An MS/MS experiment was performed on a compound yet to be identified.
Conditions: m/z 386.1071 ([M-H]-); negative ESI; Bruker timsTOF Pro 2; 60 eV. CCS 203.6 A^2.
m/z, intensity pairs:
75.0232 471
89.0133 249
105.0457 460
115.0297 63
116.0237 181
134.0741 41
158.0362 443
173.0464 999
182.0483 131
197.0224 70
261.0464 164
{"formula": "C21H14FN5O2", "groups": "amide; nitrile; benzene ring; aryl fluoride", "smiles": "Cn1c(C#N)ccc1-c1nc(-c2cccc(NC(=O)c3ccccc3F)c2)no1"}
